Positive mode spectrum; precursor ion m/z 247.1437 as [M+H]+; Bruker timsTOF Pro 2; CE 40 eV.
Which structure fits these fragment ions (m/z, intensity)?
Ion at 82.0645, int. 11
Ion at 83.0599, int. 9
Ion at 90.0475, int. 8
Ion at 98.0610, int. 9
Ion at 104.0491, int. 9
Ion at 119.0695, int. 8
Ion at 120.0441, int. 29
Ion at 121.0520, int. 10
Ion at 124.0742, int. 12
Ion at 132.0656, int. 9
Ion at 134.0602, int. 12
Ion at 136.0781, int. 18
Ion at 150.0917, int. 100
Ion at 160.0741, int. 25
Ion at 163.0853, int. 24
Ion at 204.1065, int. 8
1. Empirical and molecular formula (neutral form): C14H18N2O2
2. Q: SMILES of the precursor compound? CCc1c(C(C)NCC(N)=O)oc2ccccc12
3. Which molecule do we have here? 2-{[1-(3-ethyl-1-benzofuran-2-yl)ethyl]amino}acetamide
